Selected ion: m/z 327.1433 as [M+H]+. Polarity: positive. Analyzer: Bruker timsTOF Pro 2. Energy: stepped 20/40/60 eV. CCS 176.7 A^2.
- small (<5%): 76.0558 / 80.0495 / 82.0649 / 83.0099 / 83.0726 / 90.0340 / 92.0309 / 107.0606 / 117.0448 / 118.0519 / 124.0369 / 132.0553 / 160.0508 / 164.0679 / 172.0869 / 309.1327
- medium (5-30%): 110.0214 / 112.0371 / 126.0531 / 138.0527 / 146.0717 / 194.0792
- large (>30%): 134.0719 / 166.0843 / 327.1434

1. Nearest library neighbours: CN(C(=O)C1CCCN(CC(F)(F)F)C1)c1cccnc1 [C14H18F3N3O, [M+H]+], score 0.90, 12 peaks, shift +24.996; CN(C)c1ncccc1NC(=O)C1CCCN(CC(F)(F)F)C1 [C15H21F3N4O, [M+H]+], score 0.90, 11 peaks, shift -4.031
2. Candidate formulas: C10H15FN10O2 (-1.0 ppm), C15H17F3N4O (+1.8 ppm), C17H18N4O3 (-5.7 ppm), C12H21F3N4OS (-8.6 ppm); 47 CHNOPSFCl formulas within 10 ppm
3. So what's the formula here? C15H17F3N4O
4. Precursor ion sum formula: C15H18F3N4O+
5. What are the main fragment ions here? 194.0792 C8H11F3NO+; 166.0843 C7H11F3N+; 138.0527 C5H7F3N+
6. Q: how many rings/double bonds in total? 8
7. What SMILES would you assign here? c1c(NC(=O)C2CCCN(CC(F)(F)F)C2)ccc2c[nH]nc12
8. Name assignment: N-(2H-indazol-6-yl)-1-(2,2,2-trifluoroethyl)piperidine-3-carboxamide
